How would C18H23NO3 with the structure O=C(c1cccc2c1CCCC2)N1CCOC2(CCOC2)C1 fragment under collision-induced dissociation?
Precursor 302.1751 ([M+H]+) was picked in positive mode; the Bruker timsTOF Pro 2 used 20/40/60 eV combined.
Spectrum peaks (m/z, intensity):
• 83.0493:15
• 91.0548:39
• 115.0548:5
• 116.0625:10
• 126.0916:8
• 129.0703:8
• 131.0863:59
• 159.0811:100
• 302.1753:56
CCS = 170.6
